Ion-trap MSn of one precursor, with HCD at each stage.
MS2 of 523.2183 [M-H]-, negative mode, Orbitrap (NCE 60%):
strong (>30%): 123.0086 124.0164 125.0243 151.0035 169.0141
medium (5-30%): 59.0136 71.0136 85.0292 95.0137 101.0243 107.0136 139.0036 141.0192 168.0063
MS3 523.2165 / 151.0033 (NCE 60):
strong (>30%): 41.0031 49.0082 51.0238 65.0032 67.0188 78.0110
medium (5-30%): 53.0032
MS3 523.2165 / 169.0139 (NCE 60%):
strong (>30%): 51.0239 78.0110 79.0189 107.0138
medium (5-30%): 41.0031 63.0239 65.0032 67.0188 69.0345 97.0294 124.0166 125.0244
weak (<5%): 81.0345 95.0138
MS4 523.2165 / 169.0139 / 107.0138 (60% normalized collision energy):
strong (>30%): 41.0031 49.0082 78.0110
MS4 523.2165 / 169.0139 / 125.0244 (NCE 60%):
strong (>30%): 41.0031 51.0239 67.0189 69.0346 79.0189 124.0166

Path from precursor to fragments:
C26H35O11-, minus C19H32O7 gives C7H3O4-
C26H35O11-, minus C19H30O6 gives C7H5O5-, minus CH2O3 gives C6H3O2-
C26H35O11-, minus C19H30O6 gives C7H5O5-, minus CO2 gives C6H5O3-
Give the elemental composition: C26H36O11. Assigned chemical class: Fatty Acyls / Fatty acyl glycosides. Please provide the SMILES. CC1=CC(=O)CC(C)(C)C1CCC(C)OC1OC(COC(=O)c2cc(O)c(O)c(O)c2)C(O)C(O)C1O.
